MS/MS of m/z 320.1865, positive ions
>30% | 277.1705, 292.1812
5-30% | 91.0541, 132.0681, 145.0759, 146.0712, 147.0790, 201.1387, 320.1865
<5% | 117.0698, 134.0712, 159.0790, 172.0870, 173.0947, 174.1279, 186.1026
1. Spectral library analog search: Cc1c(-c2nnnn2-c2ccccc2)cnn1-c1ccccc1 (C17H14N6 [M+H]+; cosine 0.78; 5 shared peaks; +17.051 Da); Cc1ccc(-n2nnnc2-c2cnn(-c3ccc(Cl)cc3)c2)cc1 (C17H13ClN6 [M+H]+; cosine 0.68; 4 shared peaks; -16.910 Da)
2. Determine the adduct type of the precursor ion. [M+H]+
3. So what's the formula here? C19H21N5
4. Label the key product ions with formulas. 117.0698 C9H9+, 91.0541 C7H7+
5. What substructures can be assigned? benzene ring; piperidine
6. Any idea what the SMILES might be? c1ccc(CC2CCN(c3nnnn3-c3ccccc3)CC2)cc1
7. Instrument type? Orbitrap ID-X
8. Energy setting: NCE 30
